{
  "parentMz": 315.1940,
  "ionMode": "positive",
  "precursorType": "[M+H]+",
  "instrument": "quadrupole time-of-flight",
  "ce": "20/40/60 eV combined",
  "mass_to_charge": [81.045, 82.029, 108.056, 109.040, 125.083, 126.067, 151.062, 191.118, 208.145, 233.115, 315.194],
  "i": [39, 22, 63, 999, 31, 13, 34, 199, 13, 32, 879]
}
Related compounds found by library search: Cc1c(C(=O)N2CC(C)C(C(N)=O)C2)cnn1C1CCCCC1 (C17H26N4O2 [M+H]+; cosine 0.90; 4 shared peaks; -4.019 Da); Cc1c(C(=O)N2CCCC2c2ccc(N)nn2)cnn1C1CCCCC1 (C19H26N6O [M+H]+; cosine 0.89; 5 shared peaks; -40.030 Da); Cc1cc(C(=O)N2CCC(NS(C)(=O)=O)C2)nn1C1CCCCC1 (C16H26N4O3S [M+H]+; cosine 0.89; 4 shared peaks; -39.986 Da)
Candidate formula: C16H22N6O
Elemental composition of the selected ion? C16H23N6O+
What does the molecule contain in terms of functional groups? amide; pyrazole; pyrimidine
Write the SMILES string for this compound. Cc1c(C(=O)NCc2cncnc2N)cnn1C1CCCCC1
